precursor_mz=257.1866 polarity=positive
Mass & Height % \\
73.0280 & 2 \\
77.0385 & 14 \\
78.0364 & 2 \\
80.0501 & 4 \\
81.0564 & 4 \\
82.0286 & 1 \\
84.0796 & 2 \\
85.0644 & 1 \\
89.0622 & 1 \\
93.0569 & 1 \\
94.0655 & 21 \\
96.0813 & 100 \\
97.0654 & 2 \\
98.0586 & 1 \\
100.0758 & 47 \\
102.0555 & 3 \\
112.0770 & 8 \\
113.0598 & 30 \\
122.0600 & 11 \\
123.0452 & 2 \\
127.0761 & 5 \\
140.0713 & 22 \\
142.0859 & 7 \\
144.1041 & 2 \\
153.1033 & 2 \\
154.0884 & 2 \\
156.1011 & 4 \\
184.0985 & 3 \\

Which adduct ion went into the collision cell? [M+H]+. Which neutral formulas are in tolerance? C13H24N2O3 (+2.5 ppm), C11H21FN6 (-7.2 ppm), C13H24F4 (-8.2 ppm). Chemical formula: C13H24N2O3. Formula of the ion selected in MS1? C13H25N2O3+. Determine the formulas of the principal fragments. 113.0598 C6H9O2+; 100.0758 C5H10NO+; 96.0813 C6H10N+. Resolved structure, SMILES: CC(C)N(C)C(=O)N1CCC2(CC1)COCCO2. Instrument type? Bruker timsTOF Pro 2. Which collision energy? 40 eV. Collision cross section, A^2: 156.8.
